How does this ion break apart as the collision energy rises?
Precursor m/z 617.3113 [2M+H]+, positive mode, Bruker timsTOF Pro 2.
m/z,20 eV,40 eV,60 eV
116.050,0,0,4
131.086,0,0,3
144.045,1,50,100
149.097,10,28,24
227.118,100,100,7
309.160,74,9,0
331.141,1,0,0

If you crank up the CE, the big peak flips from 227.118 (C14H15N2O+) to 144.045 (C9H6NO+).
Assign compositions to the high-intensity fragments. 309.160 C19H21N2O2+; 227.118 C14H15N2O+; 149.097 C10H13O+; 144.045 C9H6NO+. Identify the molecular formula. C19H20N2O2. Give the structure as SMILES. C1CCC(c2ccc(C)o2)N(C(=O)c2ccc(C#N)cc2C)C1.
